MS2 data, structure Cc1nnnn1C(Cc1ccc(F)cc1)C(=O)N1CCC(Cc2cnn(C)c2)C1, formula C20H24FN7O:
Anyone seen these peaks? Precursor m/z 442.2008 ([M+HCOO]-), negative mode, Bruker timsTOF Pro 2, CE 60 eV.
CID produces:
109.0456/579 <C7H6F->; 116.0488/126 <C8H6N->; 134.0410/999 <C8H5FN->; 142.0657/67
